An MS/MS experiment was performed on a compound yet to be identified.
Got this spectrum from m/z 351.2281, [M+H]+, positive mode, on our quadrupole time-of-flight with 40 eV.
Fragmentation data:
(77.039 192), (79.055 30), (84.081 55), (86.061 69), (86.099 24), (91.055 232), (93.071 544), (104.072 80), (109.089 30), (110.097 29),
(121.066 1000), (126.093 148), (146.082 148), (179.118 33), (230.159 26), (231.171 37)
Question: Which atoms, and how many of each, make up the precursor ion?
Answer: C19H31N2O4+
Question: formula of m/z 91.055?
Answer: C7H7+
Question: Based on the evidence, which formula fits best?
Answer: C19H30N2O4
Question: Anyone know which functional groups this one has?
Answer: amide; alcohol; tertiary amine; benzene ring; morpholine
Question: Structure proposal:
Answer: CN(C)C(=O)COCC1CN(Cc2ccc(CO)cc2)CC(C)(C)O1
